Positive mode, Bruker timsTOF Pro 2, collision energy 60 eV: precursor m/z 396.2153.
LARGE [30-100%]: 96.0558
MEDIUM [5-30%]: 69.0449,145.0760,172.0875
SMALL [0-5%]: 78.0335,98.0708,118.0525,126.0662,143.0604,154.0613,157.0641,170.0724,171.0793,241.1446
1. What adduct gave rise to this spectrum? [M+H]+
2. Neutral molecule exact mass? 395.2070
3. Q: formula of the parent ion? C20H26N7O2+
4. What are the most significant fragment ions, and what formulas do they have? 172.0875 C10H10N3+, 145.0760 C9H9N2+, 96.0558 C4H6N3+
5. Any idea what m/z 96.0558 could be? C4H6N3+
6. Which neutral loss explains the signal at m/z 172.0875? C10H16N4O2
7. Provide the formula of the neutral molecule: C20H25N7O2
8. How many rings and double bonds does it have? 12
9. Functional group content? amide; pyridine; pyrazole
10. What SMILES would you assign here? C(OCC(=O)N1Cc2cnn(-c3ccccn3)c2CC(C)(C)C1)c1nncn1C
